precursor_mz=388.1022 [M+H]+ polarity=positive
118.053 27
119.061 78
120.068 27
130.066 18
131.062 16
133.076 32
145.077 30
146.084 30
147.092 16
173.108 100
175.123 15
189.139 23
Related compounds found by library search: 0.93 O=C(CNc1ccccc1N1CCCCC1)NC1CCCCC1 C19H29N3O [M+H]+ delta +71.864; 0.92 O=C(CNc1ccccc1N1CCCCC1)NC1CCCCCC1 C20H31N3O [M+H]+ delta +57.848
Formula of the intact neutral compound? C19H22BrN3O
Precursor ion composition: C19H23BrN3O+
Interpreted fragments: 189.139 C12H17N2+, 173.108 C11H13N2+, 146.084 C9H10N2+, 145.077 C9H9N2+, 133.076 C8H9N2+, 120.068 C7H8N2+, 119.061 C7H7N2+, 118.053 C7H6N2+
Notes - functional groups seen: amide, aniline nitrogen, benzene ring, piperidine, aryl bromide
Assigned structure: O=C(CNc1ccccc1N1CCCCC1)Nc1ccc(Br)cc1
MS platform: Bruker timsTOF Pro 2
Collision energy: 60 eV
CCS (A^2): 187.0
